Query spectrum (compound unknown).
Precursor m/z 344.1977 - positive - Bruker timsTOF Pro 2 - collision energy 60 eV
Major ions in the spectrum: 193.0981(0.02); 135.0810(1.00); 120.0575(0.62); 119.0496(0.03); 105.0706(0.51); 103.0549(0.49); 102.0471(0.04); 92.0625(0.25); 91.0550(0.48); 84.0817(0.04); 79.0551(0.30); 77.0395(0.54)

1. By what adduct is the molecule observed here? [M+H]+
2. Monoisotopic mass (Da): 343.1896
3. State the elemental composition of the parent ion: C19H26N3O3+
4. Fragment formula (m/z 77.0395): C6H5+
5. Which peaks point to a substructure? 91.0550 = benzyl/tropylium, 77.0395 = phenyl
6. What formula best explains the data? C19H25N3O3
7. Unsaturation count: 9
8. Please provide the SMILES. COc1cc(CNC(=O)c2c(C)nc(C(C)(C)C)[nH]c2=O)ccc1C
